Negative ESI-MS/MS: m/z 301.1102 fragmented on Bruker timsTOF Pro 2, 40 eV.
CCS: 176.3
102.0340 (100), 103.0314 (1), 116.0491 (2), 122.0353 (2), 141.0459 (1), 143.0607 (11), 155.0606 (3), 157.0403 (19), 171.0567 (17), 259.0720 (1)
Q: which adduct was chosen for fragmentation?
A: [M-H]-
Q: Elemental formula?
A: C18H14N4O
Q: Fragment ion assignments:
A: 171.0567 C10H7N2O-; 143.0607 C9H7N2-; 102.0340 C7H4N-
Q: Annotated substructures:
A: amide, nitrile, benzene ring, pyrazole
Q: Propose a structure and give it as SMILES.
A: Cc1c(NC(=O)c2ccc(C#N)cc2)cnn1-c1ccccc1
Q: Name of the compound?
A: 4-cyano-N-(5-methyl-1-phenyl-1H-pyrazol-4-yl)benzamide
